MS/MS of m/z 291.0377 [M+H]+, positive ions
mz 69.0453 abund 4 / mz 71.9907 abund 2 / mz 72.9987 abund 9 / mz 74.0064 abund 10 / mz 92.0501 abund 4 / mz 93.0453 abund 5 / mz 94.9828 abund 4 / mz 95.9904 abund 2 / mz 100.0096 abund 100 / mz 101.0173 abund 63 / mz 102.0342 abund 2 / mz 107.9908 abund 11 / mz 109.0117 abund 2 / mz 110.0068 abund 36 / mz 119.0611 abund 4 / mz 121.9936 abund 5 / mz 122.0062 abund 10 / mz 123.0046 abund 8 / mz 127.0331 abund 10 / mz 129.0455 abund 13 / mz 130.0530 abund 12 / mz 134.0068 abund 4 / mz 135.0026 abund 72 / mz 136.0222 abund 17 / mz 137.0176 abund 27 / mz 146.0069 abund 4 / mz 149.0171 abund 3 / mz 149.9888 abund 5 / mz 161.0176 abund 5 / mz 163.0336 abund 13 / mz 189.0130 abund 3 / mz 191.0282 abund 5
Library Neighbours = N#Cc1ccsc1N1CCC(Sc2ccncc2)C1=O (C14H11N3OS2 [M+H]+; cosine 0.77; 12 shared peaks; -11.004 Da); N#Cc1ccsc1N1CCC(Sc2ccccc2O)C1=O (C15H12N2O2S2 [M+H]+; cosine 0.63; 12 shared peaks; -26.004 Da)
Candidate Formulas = C11H9ClF6 (+2.5 ppm), C12H10N4OS2 (+2.8 ppm), C7H12ClFN2O7 (-4.4 ppm), C14H11ClN2OS (+8.1 ppm); 66 CHNOPSFCl formulas within 10 ppm
Formula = C12H10N4OS2
Smiles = N#Cc1ccsc1N1CCC(Sc2ncc[nH]2)C1=O
Instrument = Bruker timsTOF Pro 2
Collision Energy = 60 eV
